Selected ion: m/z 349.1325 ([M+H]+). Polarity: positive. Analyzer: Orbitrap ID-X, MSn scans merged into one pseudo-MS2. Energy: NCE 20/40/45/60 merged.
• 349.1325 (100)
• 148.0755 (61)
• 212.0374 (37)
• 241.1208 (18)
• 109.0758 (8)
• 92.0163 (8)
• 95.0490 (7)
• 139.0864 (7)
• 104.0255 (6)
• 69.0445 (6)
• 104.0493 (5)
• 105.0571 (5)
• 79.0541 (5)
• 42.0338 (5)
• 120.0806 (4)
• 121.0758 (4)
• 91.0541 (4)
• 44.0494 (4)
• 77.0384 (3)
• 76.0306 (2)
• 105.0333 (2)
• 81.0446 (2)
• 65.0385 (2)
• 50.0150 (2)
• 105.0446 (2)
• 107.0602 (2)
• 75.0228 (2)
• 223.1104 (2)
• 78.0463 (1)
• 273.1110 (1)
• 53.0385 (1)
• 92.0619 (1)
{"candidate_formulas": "C16H20N4O3S (-1.1 ppm), C11H23F2N2O6P (-2.7 ppm), C17H21N2O4P (+3.8 ppm); 41 CHNOPSFCl formulas within 5 ppm", "formula": "C16H20N4O3S", "smiles": "CN(C)S(=O)(=O)c1ccc(C(=O)N2CC(Cn3ccnc3)C2)cc1"}
